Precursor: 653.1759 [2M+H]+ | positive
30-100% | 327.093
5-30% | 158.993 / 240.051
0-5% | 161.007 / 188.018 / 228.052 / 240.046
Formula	C13H15FN4O3S
Rdbe	8
Groups	alcohol; sulfonamide; benzene ring; pyrrolidine; aryl fluoride
Smiles	O=S(=O)(c1ccccc1F)N1CCC(O)(Cn2ccnn2)C1
Instrument	Bruker timsTOF Pro 2
Collision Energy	40 eV
Ccs	229.5
